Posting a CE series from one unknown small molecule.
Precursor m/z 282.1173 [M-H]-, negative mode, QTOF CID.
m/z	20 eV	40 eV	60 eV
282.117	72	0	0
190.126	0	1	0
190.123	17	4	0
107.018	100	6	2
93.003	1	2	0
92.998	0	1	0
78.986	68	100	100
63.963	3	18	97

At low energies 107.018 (C3H7O2S-) dominates the spectrum; 78.986 (CH3O2S-) does so at high energies.
fragments: 190.123 C12H16NO-; 107.018 C3H7O2S-; 78.986 CH3O2S-; 63.963 O2S-
formula: C14H21NO3S
smiles: CCS(=O)(=O)CC(=O)NCc1cccc(C(C)C)c1
